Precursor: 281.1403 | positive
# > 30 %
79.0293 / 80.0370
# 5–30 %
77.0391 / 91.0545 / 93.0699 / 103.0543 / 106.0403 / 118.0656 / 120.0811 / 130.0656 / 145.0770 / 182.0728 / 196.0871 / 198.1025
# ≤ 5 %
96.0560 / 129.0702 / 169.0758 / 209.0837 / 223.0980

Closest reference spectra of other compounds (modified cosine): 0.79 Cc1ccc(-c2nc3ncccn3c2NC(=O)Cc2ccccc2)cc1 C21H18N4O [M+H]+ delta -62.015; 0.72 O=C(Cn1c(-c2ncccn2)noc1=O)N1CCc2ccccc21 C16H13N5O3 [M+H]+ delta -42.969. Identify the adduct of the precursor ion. [M+H]+. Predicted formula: C16H16N4O. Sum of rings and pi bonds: 11. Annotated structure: CCC(=O)Nc1c(-c2ccc(C)cc2)nc2ncccn12. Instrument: Bruker timsTOF Pro 2. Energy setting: 60 eV. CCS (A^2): 165.7.
